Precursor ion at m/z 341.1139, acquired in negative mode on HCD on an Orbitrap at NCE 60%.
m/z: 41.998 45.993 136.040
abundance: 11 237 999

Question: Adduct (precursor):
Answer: [M-H]-
Question: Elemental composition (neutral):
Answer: C18H18N2O5
Question: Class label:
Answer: Carboxylic acids and derivatives / Amino acids, peptides, and analogues
Question: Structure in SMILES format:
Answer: CCOC(=O)C(Cc1ccc([N+](=O)[O-])cc1)NC(=O)c1ccccc1
